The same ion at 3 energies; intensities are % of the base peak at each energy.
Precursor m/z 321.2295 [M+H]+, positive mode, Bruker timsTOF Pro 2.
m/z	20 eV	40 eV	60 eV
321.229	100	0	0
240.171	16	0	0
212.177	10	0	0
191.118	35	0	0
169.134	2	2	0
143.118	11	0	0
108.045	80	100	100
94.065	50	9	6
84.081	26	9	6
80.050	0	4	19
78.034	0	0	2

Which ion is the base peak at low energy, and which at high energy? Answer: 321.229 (C17H29N4O2+) and 108.045 (C6H6NO+), respectively.
1. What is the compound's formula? C17H28N4O2
2. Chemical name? 2-{methyl[1-(1-methyl-1H-pyrrole-2-carbonyl)piperidin-4-yl]amino}-N-(propan-2-yl)acetamide
3. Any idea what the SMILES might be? CC(C)NC(=O)CN(C)C1CCN(C(=O)c2cccn2C)CC1
